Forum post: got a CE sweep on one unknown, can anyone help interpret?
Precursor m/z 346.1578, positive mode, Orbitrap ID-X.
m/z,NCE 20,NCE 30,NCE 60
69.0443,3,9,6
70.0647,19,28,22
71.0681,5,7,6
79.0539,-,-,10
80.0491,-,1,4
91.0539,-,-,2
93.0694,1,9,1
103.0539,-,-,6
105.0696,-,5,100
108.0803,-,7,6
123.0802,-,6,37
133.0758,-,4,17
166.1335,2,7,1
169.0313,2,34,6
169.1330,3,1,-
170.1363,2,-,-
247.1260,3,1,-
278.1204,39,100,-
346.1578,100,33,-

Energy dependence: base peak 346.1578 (C18H24N3O2S+) at low CE -> 105.0696 (C8H9+) at high CE.
- How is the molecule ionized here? [M+H]+
- For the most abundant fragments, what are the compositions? 278.1204 C15H20NO2S+, 169.0313 C8H9O2S+, 133.0758 C8H9N2+, 105.0696 C8H9+, 79.0539 C6H7+, 70.0647 C4H8N+
- Molecular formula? C18H23N3O2S
- Putative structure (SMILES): Cc1ccc(S(=O)(=O)N2C3CCC2CC(n2ccnc2)C3)c(C)c1
